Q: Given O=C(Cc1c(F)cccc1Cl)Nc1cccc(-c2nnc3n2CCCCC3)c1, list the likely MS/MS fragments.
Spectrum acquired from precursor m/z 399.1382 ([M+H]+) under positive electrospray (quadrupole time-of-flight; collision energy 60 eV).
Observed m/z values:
# DOMINANT (30-100%)
119.0612; 143.0068 [C7H5ClF+]; 174.0912; 187.0989; 228.1376
# INTERMEDIATE (5-30%)
145.0768; 173.0859; 201.1233; 213.1138 [C12H13N4+]; 227.1296 [C13H15N4+]; 229.1452 [C13H17N4+]; 289.0548; 344.0843 [C17H14ClFN4O+]; 357.0919 [C18H15ClFN4O+]; 399.1388 [C21H21ClFN4O+]
